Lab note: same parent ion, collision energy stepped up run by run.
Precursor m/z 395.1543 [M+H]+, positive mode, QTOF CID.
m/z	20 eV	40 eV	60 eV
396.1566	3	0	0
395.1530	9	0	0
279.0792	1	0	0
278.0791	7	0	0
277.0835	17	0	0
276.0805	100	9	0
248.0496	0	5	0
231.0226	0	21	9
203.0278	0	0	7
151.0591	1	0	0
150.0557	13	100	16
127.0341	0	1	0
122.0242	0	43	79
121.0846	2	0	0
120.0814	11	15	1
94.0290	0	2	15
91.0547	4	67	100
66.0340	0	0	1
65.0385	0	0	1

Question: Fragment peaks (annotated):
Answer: 231.0226 C11H7N2O2S+; 150.0557 C8H8NO2+; 122.0242 C6H4NO2+; 120.0814 C8H10N+; 94.0290 C5H4NO+; 91.0547 C7H7+
Question: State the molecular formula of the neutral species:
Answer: C21H22N4O2S
Question: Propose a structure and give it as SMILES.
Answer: CCOc1ccc(C(=O)Nc2nc3c(s2)CN(Cc2ccccc2)CC3)cn1
